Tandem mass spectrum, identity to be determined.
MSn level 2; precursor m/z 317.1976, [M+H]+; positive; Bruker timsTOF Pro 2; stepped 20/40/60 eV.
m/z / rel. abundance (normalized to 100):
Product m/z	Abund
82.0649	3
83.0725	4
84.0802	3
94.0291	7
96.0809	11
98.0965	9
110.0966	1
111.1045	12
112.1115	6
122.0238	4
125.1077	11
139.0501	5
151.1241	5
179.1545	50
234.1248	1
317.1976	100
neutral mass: 316.1899
fragments: 179.1545 C11H19N2+; 111.1045 C7H13N+; 96.0809 C6H10N+
formula: C17H24N4O2
smiles: CC(C)(C#N)CCN1CCC(Oc2ccnc(C(N)=O)c2)CC1
name: 4-{[1-(3-cyano-3,3-dimethylpropyl)piperidin-4-yl]oxy}pyridine-2-carboxamide
